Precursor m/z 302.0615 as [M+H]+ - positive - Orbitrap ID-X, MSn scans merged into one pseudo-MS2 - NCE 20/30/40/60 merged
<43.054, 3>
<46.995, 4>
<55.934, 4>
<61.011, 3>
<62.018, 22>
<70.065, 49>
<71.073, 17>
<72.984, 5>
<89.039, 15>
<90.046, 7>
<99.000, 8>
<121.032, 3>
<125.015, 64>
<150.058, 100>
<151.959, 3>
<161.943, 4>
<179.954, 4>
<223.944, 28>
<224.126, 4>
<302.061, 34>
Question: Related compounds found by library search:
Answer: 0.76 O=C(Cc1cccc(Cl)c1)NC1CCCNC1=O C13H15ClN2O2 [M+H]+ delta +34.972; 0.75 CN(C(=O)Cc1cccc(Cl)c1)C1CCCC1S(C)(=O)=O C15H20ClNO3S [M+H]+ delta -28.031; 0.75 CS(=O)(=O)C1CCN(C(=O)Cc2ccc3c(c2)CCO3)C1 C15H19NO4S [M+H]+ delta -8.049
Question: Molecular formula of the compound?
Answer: C13H16ClNO3S
Question: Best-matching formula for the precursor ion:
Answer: C13H17ClNO3S+
Question: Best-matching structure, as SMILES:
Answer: CS(=O)(=O)C1CCN(C(=O)Cc2ccccc2Cl)C1
